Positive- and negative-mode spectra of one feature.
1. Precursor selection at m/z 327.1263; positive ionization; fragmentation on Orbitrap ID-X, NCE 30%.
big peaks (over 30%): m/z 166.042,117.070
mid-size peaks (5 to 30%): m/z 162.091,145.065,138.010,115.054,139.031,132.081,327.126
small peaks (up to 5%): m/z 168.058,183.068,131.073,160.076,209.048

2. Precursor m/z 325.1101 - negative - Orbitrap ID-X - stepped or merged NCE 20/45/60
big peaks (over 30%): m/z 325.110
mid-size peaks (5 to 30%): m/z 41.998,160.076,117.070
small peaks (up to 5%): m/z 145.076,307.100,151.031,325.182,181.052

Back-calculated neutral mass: 326.1190 from 327.1263 as [M+H]+; 326.1174 from 325.1101 as [M-H]-.
- What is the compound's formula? C19H19ClN2O
- Main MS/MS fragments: from the [M+H]+ precursor, 166.042 C9H9ClN+; 162.091 C10H12NO+; 145.065 C10H9O+; 138.010 C7H5ClN+; 117.070 C9H9+
- Molecular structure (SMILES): c1(C(CC)=NNC(=O)C2CC2c2ccccc2)cccc(Cl)c1
